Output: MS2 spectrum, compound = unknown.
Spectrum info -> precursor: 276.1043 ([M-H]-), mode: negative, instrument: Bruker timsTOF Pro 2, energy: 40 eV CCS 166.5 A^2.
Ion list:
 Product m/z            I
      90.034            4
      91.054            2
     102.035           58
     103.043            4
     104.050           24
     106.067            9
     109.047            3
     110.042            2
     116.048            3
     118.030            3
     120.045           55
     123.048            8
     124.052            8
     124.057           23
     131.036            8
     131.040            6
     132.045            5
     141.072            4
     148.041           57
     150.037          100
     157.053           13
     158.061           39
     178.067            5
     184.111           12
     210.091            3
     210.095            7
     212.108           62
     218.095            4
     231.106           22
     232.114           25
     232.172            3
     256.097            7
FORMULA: C15H16FNO3
NAME: 2-[4-(cyclohex-3-ene-1-amido)-2-fluorophenyl]acetic acid
SMILES: C1=CCC(C(=O)Nc2ccc(CC(=O)O)c(F)c2)CC1
